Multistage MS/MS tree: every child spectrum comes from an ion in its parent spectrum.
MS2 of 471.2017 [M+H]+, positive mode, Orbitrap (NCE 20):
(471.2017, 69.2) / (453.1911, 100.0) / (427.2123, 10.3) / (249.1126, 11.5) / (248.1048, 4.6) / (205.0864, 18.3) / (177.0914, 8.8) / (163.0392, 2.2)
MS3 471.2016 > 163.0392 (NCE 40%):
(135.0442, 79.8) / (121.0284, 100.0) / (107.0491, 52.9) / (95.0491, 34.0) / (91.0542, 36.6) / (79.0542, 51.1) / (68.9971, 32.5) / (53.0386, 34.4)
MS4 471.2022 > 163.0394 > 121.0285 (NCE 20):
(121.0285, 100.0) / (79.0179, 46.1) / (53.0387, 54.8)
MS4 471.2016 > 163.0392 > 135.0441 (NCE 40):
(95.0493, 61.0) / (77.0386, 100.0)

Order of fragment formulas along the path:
C26H31O8+ -(C17H24O5)-> C9H7O3+ -(C2H2O)-> C7H5O2+
C26H31O8+ -(C17H24O5)-> C9H7O3+ -(CO)-> C8H7O2+
- Which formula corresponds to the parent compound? C26H30O8
- In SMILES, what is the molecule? CCCCCc1cc2cc(O)cc(Oc3c(O)cc(O)c(C(=O)O)c3CCCCC)c2c(=O)o1
